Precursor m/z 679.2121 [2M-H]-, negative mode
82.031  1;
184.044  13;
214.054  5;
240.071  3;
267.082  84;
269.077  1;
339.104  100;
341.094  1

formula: C15H20N2O5S
smiles: CN(C)S(=O)(=O)c1ccc(C(=O)N(CCC(=O)O)C2CC2)cc1
instrument: Bruker timsTOF Pro 2
collision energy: stepped 20/40/60 eV
ccs: 240.9
